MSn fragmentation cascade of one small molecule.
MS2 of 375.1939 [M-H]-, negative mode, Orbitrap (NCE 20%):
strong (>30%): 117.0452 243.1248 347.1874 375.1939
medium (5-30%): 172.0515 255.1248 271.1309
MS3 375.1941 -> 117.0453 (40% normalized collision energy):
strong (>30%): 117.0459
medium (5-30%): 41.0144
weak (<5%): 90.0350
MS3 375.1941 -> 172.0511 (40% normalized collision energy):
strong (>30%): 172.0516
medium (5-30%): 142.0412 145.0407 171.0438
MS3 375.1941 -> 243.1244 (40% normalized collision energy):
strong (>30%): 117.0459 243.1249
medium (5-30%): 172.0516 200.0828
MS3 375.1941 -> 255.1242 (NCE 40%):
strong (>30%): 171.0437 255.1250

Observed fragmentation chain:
C21H23N6O- -(C8H8N2)-> C13H15N4O-
Composition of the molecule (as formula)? C21H24N6O. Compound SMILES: O=C(NCC1CCN(CCc2ccccc2)C1)c1ccc(-n2cnnn2)cc1.
